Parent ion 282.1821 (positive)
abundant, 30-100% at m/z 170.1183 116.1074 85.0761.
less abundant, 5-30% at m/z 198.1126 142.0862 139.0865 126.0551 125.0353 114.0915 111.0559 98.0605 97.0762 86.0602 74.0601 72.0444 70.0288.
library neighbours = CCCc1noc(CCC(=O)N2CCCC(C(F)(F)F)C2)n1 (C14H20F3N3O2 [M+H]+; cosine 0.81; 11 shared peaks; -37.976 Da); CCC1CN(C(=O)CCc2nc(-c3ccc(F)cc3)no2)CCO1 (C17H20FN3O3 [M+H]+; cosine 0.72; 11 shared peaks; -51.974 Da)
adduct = [M+H]+
candidate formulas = C14H23N3O3 (+3.1 ppm), C12H25F2N3S (+3.9 ppm), C11H27N3O3S (-8.9 ppm); 12 CHNOPSFCl formulas within 10 ppm
formula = C14H23N3O3
smiles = CCCc1noc(CCC(=O)N2CCOC(CC)C2)n1
instrument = Bruker timsTOF Pro 2
collision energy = 40 eV
ccs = 169.9
